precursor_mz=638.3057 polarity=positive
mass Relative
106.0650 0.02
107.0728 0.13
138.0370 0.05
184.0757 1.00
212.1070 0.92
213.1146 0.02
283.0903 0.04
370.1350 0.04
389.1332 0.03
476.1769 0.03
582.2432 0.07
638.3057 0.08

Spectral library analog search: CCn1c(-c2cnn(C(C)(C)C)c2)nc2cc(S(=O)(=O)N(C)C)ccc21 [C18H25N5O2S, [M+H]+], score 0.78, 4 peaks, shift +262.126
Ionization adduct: [M+H]+
Based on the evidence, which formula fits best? C38H43N3O4S
Formula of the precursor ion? C38H44N3O4S+
What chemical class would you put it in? Pyridines and derivatives / Phenylpyridines
What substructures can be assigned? carboxylic acid, thioether, benzene ring, pyridine, indole
Any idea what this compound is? Fiboflapon
Deduced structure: CCOc1ccc(-c2ccc(Cn3c(CC(C)(C)C(=O)O)c(SC(C)(C)C)c4cc(OCc5ccc(C)cn5)ccc43)cc2)cn1
Instrument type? Orbitrap ID-X
Energy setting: merged NCE 20/30/60
